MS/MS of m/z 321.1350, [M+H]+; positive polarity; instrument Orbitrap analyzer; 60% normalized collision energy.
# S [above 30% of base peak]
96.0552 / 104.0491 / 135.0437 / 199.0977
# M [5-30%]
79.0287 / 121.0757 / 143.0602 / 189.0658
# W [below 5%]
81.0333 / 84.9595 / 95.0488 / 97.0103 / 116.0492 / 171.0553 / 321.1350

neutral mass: 320.1273
diagnostic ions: 135.0437 = methylenedioxybenzyl or methoxybenzoyl
formula: C18H16N4O2
rdbe: 13
smiles: O1COc2ccc(Cc3c(N)nc(-c4ccccc4)nc3N)cc21
